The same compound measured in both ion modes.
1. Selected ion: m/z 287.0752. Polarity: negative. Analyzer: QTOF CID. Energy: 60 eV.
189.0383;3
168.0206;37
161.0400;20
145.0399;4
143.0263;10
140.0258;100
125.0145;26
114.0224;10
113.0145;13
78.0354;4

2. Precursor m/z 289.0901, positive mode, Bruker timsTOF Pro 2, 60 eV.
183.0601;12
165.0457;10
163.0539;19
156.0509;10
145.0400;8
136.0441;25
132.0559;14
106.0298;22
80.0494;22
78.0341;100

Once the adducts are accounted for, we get 288.0825 from 287.0752 as [M-H]-, 288.0828 from 289.0901 as [M+H]+.
Formula	C14H10F2N4O
Fragments	from the [M-H]- precursor, 168.0206 C9H2N3O-, 143.0263 C8H3N2O-, 140.0258 C8H2N3-, 125.0145 C8HN2-, 113.0145 C7HN2-
Name	N-[2-(difluoromethyl)-1H-1,3-benzodiazol-5-yl]pyridine-3-carboxamide
Smiles	O=C(Nc1ccc2[nH]c(C(F)F)nc2c1)c1cccnc1
